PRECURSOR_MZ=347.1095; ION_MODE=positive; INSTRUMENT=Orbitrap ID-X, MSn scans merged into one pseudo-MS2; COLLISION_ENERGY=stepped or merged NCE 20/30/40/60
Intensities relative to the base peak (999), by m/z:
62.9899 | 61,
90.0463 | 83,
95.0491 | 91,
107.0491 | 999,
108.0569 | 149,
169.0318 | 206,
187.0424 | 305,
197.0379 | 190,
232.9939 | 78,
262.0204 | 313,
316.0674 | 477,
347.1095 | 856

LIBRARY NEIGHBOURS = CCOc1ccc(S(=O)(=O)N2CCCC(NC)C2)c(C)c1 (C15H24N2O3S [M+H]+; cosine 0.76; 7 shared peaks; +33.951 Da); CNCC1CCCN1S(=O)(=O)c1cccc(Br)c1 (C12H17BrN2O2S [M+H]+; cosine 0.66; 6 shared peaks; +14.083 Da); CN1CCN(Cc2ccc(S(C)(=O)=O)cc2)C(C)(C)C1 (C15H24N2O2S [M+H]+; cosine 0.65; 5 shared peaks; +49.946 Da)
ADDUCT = [M+H]+
FORMULA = C14H22N2O4S2
FRAGMENTS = 316.0674 C13H18NO4S2+; 262.0204 C9H12NO4S2+; 232.9939 C8H9O4S2+; 169.0318 C8H9O2S+; 90.0463 C7H6+
RDBE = 5
GROUPS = sulfone, secondary amine, sulfonamide, benzene ring, piperidine
SMILES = CNC1CCN(S(=O)(=O)c2cc(S(C)(=O)=O)ccc2C)CC1
